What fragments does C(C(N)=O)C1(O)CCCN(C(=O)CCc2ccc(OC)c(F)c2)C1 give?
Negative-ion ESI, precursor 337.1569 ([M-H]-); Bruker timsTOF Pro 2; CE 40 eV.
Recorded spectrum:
s (above 30% of base peak):
84.045,164.028,177.036,178.044,193.068
m (5-30%):
78.033,98.061,135.024,137.038,137.043,163.020,179.050,195.080
w (below 5%):
80.051,111.024,179.056
